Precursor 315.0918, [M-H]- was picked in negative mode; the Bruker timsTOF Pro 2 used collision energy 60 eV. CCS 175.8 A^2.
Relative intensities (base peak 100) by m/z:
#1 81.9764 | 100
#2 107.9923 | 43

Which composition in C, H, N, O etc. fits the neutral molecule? C15H16N4O2S
Assigned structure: CCn1cc(C2OCCC2NC(=O)c2sccc2C#N)cn1
